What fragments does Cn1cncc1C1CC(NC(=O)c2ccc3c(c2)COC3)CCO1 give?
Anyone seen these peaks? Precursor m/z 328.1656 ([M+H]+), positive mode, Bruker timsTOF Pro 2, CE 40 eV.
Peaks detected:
```text
83.049 [109]
83.061 [130]
109.077 [518]
119.050 [251]
135.092 [637]
147.045 [1000]
147.092 [108]
165.103 [436]
```
Collision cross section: 191.9
